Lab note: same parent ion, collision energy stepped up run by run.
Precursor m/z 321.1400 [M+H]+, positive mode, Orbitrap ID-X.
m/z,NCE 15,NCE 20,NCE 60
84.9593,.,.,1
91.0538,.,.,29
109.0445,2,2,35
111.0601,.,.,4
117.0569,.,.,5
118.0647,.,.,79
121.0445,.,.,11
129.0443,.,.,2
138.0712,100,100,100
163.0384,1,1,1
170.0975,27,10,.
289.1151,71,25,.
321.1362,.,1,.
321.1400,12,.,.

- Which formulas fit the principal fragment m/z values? 289.1151 C16H15F2N2O+, 170.0975 C9H13FNO+, 138.0712 C8H9FN+, 121.0445 C8H6F+, 118.0647 C8H8N+, 109.0445 C7H6F+, 91.0538 C7H7+
- Which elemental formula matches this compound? C17H18F2N2O2
- Give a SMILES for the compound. COC(CNC(=O)NCc1ccc(F)cc1)c1cccc(F)c1
